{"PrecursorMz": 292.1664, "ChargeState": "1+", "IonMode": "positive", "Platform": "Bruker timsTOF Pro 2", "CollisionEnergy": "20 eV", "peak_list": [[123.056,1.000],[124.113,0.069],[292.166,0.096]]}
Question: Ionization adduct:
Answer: [M+H]+
Question: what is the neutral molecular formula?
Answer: C15H21N3O3
Question: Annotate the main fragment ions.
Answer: 124.113 C8H14N+; 123.056 C6H7N2O+
Question: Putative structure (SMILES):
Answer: Cc1nn(C)cc1C(=O)N1C(C(=O)O)CC2CCCCC21
